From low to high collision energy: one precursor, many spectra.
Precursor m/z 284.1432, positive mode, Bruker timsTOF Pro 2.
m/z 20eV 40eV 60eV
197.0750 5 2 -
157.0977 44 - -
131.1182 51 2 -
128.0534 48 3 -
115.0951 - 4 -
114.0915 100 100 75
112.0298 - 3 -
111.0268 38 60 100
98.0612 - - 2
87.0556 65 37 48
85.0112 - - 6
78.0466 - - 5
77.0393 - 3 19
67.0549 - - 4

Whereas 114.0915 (C6H12NO+) is the most intense fragment under gentle conditions, 111.0268 (C6H7S+) prevails under harsh ones.
Q: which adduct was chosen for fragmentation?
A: [M+H]+
Q: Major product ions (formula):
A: 157.0977 C7H13N2O2+; 131.1182 C6H15N2O+; 128.0534 C6H10NS+; 114.0915 C6H12NO+; 111.0268 C6H7S+; 87.0556 C3H7N2O+
Q: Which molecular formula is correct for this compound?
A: C13H21N3O2S
Q: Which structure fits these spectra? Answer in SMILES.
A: CC(C)C(=O)NCCNC(=O)NCCc1cccs1
